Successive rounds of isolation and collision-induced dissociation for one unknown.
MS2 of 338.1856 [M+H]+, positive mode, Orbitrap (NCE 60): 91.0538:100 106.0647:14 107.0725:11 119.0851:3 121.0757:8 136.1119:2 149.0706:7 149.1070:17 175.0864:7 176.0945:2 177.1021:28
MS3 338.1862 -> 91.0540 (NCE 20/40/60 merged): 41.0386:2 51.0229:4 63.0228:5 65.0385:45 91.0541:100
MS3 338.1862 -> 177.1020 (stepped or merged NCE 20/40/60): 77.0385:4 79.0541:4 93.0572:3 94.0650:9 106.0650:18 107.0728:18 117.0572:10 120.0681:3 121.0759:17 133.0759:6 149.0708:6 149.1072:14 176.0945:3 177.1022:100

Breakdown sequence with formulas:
C20H24N3O2+ -(C13H17N3O2)-> C7H7+
C20H24N3O2+ -(C10H11NO)-> C10H13N2O+
1. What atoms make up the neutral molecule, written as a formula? C20H23N3O2
2. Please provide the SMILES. CCN1C(=O)Cc2cc(NC(=O)NCCCc3ccccc3)ccc21
